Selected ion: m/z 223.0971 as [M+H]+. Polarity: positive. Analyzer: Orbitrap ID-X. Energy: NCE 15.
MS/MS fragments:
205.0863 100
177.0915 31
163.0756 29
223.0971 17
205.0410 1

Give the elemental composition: C12H14O4
Chemotaxonomic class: Organoheterocyclic compounds > Azaphilones
Connectivity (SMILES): OC1(C)C(=O)C(C)=C2C=C(C)OC=C2C1O
